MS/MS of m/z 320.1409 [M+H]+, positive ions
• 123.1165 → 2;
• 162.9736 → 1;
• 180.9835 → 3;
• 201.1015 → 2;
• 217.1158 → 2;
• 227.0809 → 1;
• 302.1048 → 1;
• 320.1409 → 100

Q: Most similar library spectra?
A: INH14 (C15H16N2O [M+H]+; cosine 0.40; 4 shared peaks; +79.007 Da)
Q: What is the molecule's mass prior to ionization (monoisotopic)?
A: 319.1339
Q: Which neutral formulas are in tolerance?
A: C18H22ClNO2 (-0.9 ppm), C11H21F4N3OS (-1.6 ppm), C13H19F2N3O4 (-2.3 ppm), C12H22F4NO2P (+3.7 ppm), C15H23ClFNO3 (-4.5 ppm); 22 CHNOPSFCl formulas within 5 ppm
Q: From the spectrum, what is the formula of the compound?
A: C18H22ClNO2
Q: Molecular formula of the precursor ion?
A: C18H23ClNO2+
Q: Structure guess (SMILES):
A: Cc1ccc(NC(=O)C23CCC(C)(C(=O)C2)C3(C)C)cc1Cl
Q: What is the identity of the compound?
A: N-(3-chloro-4-methylphenyl)-4,7,7-trimethyl-3-oxobicyclo[2.2.1]heptane-1-carboxamide
Q: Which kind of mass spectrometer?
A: Orbitrap ID-X
Q: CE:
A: 20% (normalized)
